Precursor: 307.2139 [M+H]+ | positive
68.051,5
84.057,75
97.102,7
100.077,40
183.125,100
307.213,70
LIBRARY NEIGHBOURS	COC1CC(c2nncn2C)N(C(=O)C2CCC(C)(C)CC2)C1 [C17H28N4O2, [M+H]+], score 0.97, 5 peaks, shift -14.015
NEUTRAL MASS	306.2056
FORMULA	C16H26N4O2
GROUPS	amide, methoxy, pyrrolidine
SMILES	COC1CC(c2nncn2C)N(C(=O)C2CCCCCC2)C1
INSTRUMENT	Bruker timsTOF Pro 2
COLLISION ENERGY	stepped 20/40/60 eV
CCS	177.8
